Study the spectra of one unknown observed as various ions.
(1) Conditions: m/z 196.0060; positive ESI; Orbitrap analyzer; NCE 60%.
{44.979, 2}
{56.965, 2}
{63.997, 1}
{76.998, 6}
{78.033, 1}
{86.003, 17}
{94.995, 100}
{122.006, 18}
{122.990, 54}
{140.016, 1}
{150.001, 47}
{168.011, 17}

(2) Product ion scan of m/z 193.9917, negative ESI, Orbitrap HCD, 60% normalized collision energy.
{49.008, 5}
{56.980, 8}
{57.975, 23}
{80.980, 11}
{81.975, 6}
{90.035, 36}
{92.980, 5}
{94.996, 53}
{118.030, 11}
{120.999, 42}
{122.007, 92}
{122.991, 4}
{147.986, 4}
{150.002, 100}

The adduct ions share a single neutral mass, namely 194.9987 from 196.0060 as [M+H]+, 194.9990 from 193.9917 as [M-H]-.
Q: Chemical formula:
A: C8H5NO3S
Q: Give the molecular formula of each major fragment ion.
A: from the [M+H]+ precursor, 168.011 C7H6NO2S+, 150.001 C7H4NOS+, 122.006 C6H4NS+
Q: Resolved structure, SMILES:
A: O=c1[nH]c(C(=O)O)cc2ccsc12
